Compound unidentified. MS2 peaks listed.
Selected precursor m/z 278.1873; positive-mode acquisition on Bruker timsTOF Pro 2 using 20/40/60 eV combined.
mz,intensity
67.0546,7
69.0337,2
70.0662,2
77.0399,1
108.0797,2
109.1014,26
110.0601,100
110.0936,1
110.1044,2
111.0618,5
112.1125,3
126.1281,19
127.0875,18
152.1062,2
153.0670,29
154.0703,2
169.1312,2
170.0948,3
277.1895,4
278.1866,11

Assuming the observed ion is [M+H-H2O]+, M is 278.1873 + 17.0033 = 295.1906 Da.
We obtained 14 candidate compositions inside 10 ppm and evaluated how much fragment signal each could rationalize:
C15H25N3O3 +3.4 ppm, 89%
C9H26N7O2P +6.9 ppm, 78%
C8H22FN9O2 +8.6 ppm, 78%
Annotation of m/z 153.0670 as C7H9N2O2+ requires C15H25N3O3; C9H26N7O2P cannot supply it.
Fragment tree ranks C15H25N3O3 first (+3.4 ppm, RDBE 5).
Here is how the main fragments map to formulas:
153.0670 C7H9N2O2+, loss of C8H15N
127.0875 C6H11N2O+, loss of C9H13NO
126.1281 C8H16N+, loss of C7H8N2O2
110.0601 C6H8NO+, loss of C9H16N2O
109.1014 C8H13+, loss of C7H11N3O2
67.0546 C5H7+, loss of C10H17N3O2
Matched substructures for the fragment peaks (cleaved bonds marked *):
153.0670 *C(=O)NCc1nc(C)c(C)o1
127.0875 *NCc1nc(C)c(C)o1
110.0601 *Cc1nc(C)c(C)o1
Verdict: Cc1nc(CNC(=O)NC2CC(C)(C)OC2(C)C)oc1C (formula C15H25N3O3).
